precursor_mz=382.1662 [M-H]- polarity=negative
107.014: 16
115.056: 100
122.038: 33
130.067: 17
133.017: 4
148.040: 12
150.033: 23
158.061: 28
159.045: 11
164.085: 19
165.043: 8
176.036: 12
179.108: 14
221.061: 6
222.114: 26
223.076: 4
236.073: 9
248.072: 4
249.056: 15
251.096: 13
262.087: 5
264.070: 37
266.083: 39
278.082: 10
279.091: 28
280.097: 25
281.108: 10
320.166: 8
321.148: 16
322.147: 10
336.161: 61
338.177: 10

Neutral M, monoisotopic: 383.1733. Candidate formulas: C22H25NO5 (+0.5 ppm), C11H26F4N5O3P (+6.6 ppm), C18H26F5NS (+7.5 ppm), C18H21N7O3 (+7.5 ppm), C14H26FN3O8 (+8.0 ppm); 70 CHNOPSFCl formulas within 10 ppm. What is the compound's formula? C22H25NO5. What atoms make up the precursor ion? C22H24NO5-. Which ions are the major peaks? 336.161 C21H22NO3-; 266.083 C16H12NO3-; 115.056 C9H7-. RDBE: 11. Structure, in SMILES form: COc1cc(C(=O)NC2(C(=O)O)Cc3ccccc3C2)ccc1OCC(C)C. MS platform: Bruker timsTOF Pro 2. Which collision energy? 40 eV. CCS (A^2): 209.2.
